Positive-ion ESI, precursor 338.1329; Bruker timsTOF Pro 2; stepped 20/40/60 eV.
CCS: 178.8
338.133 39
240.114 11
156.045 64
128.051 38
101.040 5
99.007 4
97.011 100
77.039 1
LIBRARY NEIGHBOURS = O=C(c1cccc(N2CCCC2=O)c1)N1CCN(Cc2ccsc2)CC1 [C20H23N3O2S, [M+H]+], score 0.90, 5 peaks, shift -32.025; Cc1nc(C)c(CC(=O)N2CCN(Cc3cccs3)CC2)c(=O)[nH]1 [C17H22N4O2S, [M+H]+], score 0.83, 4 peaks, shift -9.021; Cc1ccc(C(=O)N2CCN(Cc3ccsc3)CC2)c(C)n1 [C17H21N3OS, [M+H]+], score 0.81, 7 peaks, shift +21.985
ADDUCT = [M+H]+
CANDIDATE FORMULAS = C19H19N3OS (+2.2 ppm), C21H17F2NO (-6.5 ppm), C21H20ClNO (+6.8 ppm); 58 CHNOPSFCl formulas within 10 ppm
FORMULA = C19H19N3OS
SMILES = O=C(c1cccc2cccnc12)N1CCN(Cc2cccs2)CC1
